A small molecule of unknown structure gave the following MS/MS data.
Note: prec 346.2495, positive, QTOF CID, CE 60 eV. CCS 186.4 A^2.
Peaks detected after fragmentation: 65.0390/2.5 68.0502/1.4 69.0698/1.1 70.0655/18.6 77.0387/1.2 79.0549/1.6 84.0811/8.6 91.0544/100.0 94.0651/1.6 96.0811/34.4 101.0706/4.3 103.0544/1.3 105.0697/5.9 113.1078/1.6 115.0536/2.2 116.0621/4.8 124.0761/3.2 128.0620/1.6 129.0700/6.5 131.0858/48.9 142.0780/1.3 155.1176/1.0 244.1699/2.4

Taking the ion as [M+H]+, the neutral mass is 346.2495 - 1.0073 = 345.2422 Da.
15 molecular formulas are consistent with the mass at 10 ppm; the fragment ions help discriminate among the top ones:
C20H31N3O2 +1.7 ppm, 100%
C16H27N9 +9.5 ppm, 99%
C25H31N -9.9 ppm, 95%
Equal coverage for C20H31N3O2 and C16H27N9 in the MS/MS; the formula we report is C20H31N3O2 (+1.7 ppm, RDBE 7).
My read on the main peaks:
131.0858 C10H11+, loss of C10H21N3O2
129.0700 C10H9+, loss of C10H23N3O2
105.0697 C8H9+, loss of C12H23N3O2
96.0811 C6H10N+, loss of C14H22N2O2
91.0544 C7H7+, loss of C13H25N3O2; benzyl/tropylium
84.0811 C5H10N+, loss of C15H22N2O2; tetrahydropyridinium (piperidine type)
70.0655 C4H8N+, loss of C16H24N2O2
Possible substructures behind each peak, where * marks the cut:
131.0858 *C(C)CCc1ccccc1
129.0700 *CC(*)CCc1ccccc1
105.0697 *CCc1ccccc1
96.0811 *CN1CCC(*)CC1
On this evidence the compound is 3-methyl-N-{1-[(methylcarbamoyl)methyl]piperidin-4-yl}-5-phenylpentanamide (C20H31N3O2), SMILES CNC(=O)CN1CCC(NC(=O)CC(C)CCc2ccccc2)CC1.
